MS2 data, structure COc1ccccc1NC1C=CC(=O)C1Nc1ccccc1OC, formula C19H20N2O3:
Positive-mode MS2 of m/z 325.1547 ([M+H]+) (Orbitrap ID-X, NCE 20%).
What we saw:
124.076 10 C7H10NO+
134.060 39 C8H8NO+
136.076 26 C8H10NO+
152.071 3
162.091 6 C10H12NO+
174.091 100 C11H12NO+
190.086 3 C11H12NO2+
192.102 2 C11H14NO2+
202.086 75 C12H12NO2+
307.144 54 C19H19N2O2+
325.154 57 C19H21N2O3+
